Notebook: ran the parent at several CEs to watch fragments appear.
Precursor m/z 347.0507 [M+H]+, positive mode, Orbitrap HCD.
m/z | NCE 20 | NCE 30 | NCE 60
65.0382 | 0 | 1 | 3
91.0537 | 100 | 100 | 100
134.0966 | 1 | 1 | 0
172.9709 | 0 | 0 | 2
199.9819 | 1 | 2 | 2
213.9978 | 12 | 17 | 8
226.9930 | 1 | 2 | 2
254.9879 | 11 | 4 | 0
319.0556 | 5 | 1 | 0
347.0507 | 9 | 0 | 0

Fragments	254.9879 C8H8BrN4O+; 213.9978 C7H9BrN3+; 91.0537 C7H7+
Formula	C15H15BrN4O
Smiles	c1nc(N2CCN(Cc3ccccc3)C(=O)C2)ncc1Br
Name	1-Benzyl-4-(5-bromopyrimidin-2-yl)piperazin-2-one
